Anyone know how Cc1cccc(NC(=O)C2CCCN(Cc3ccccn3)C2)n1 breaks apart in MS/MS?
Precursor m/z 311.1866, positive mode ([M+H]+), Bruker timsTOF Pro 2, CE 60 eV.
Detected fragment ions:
peak 65.0390 / 12.2
peak 78.0341 / 3.1
peak 82.0654 / 4.1
peak 92.0499 / 100.0
peak 94.0643 / 4.1
peak 106.0657 / 9.4
peak 109.0761 / 17.8
peak 117.0575 / 4.5
peak 121.0765 / 11.3
peak 130.0661 / 5.3
peak 135.0559 / 3.4
peak 175.0872 / 3.6
Collision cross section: 172.0
